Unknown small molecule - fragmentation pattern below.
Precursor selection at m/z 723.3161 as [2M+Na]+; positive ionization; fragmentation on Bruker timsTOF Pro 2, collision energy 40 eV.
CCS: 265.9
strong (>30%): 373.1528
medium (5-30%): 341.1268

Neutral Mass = 350.1630
Formula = C21H22N2O3
Rdbe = 12
Smiles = C(=O)(NC(C)c1ccc2ccccc2c1)c1c(C)[nH]c(C(=O)OC)c1C
